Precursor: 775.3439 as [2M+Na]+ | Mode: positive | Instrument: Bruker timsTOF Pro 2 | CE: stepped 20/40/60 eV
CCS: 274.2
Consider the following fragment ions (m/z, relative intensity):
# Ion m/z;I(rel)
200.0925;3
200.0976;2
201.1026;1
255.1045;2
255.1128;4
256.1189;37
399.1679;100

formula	C23H24N2O3
groups	amide, benzene ring
smiles	CC(Oc1cccc2ccccc12)C(=O)Nc1ccc(CC(=O)N(C)C)cc1
